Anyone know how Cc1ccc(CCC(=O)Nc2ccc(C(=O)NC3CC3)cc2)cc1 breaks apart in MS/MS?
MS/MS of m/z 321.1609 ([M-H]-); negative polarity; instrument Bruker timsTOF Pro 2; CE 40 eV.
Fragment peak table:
Tall, > 30 %: 92.0514 [C6H6N-] 175.0877 [C10H11N2O-] 237.1173 [C16H15NO-] | Medium, 5–30 %: 118.0296 [C7H4NO-] 147.0568 [C8H7N2O-] 193.1013 215.0845 [C12H11N2O2-] 321.1627 [C20H21N2O2-] | Short, ≤ 5 %: 91.0438 [C6H5N-] 132.0448 [C8H6NO-]
Ion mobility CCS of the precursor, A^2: 195.1
